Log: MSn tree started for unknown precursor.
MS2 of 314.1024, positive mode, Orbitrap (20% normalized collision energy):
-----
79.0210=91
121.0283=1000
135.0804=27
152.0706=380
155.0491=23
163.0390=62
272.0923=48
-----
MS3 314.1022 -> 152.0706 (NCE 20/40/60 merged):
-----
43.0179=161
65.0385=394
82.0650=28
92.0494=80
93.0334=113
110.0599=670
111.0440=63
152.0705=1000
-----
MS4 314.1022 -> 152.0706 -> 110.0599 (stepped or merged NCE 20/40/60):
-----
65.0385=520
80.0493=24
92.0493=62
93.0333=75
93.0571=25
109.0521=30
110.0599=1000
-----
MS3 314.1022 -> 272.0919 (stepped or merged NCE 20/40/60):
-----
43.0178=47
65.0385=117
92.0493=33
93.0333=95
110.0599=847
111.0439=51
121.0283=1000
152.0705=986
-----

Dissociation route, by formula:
C17H16NO5+ -(C9H6O3)-> C8H10NO2+ -(C2H2O)-> C6H8NO+
C17H16NO5+ -(C2H2O)-> C15H14NO4+
Q: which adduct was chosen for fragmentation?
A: [M+H]+
Q: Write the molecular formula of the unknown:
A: C17H15NO5
Q: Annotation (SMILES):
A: CC(=O)Nc1ccc(OC(=O)c2ccccc2OC(C)=O)cc1
Q: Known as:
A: Benorilate
